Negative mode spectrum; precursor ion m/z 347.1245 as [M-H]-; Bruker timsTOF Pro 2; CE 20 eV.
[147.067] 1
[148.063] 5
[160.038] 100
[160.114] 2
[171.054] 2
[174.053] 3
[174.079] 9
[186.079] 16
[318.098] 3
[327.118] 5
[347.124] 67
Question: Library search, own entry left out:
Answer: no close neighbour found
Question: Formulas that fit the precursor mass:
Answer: C16H15F3N6 (+2.1 ppm), C18H16N6O2 (-4.9 ppm), C15H25FN2O2S2 (-6.8 ppm); 84 CHNOPSFCl formulas within 10 ppm
Question: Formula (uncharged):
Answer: C16H15F3N6
Question: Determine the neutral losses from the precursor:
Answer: FH (hydrogen fluoride) to 327.118
Question: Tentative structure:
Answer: Cn1ncc2c(NC3CN(c4ccc(C(F)(F)F)cc4)C3)ncnc21
